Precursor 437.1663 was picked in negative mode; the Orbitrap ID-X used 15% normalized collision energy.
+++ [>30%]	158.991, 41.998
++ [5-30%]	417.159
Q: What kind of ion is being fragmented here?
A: [M-H]-
Q: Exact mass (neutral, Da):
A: 438.1737
Q: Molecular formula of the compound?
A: C20H27FN4O4S
Q: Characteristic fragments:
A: 41.998 = cyanate
Q: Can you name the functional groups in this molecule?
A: amide, sulfone, tertiary amine, benzene ring, piperidine, aryl fluoride
Q: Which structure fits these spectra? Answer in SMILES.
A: CC1CCCN(CCCNC(=O)c2nc(CCS(=O)(=O)c3ccc(F)cc3)no2)C1
Q: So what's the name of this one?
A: 3-[2-(4-FLUOROBENZENESULFONYL)ETHYL]-N-[3-(3-METHYLPIPERIDIN-1-YL)PROPYL]-1,2,4-OXADIAZOLE-5-CARBOXAMIDE
